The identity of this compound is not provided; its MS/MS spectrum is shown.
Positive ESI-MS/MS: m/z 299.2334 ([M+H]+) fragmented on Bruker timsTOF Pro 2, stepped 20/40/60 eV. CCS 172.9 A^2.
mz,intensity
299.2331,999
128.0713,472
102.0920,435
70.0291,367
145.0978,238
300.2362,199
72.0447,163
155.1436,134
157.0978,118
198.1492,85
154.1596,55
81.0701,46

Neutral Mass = 298.2256
Fragments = 145.0978 C6H13N2O2+; 128.0713 C6H10NO2+; 102.0920 C5H12NO+; 72.0447 C3H6NO+; 70.0291 C3H4NO+
Formula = C16H30N2O3
Rdbe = 3
Smiles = CC1COCCN1C(=O)NCC1CCCOC1C(C)(C)C
